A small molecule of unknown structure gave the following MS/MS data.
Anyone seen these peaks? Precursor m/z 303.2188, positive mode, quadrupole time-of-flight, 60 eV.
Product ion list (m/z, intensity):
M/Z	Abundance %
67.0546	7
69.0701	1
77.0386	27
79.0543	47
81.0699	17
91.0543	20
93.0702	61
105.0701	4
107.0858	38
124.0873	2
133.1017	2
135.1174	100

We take [M+H]+, so the intact neutral weighs 303.2188 - 1.0073 = 302.2115 Da.
Formula: C17H26N4O, +2.9 ppm, RDBE 7 (one of 9 candidates at 10 ppm).
Consistent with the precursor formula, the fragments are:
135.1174 C10H15+, loss of C7H12N4O
107.0858 C8H11+, loss of C9H16N4O
93.0702 C7H9+, loss of C10H18N4O
81.0699 C6H9+, loss of C11H18N4O
79.0543 C6H7+, loss of C11H20N4O
67.0546 C5H7+, loss of C12H20N4O
Substructures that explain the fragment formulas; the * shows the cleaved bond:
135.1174 *C12CC3CC(CC(C3)C1)C2
The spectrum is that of N-(adamantan-1-yl)-5-(1H-1,2,3-triazol-4-yl)pentanamide, C17H26N4O, SMILES O=C(CCCCc1c[nH]nn1)NC12CC3CC(CC(C3)C1)C2.
